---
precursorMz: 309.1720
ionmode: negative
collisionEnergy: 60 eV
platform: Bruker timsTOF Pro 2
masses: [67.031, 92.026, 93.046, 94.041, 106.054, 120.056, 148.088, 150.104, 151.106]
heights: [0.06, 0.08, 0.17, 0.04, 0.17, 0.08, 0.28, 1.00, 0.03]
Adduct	[M-H]-
Formula	C18H22N4O
Smiles	O=C(NC1CCc2ccccc21)N1CCCCC1c1ncc[nH]1
